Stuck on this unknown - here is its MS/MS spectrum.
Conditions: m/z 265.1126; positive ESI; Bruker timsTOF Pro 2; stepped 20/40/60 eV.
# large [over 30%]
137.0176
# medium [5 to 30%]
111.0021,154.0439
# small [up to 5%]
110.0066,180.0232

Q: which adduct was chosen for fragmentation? [M+H]+
Neutral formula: C12H16N4OS
Inferred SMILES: C1C(C)CC1NC(=O)NCc1cn2ccsc2n1
